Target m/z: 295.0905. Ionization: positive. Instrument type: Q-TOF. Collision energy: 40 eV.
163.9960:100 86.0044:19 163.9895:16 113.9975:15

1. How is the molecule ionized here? [M+H]+
2. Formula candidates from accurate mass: C11H13F3N2O4 (+1.6 ppm), C18H15O2P (+7.7 ppm), C14H18N2OS2 (-9.6 ppm), C9H12F6N2O2 (+10.0 ppm); 52 CHNOPSFCl formulas within 10 ppm
3. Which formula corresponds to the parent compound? C11H13F3N2O4
4. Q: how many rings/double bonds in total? 5
5. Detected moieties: carboxylic acid, amide, trifluoromethyl
6. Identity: 2-{[5-(trifluoromethyl)-1,3-oxazol-4-yl]formamido}hexanoic acid
7. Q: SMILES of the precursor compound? CCCCC(NC(=O)c1ncoc1C(F)(F)F)C(=O)O
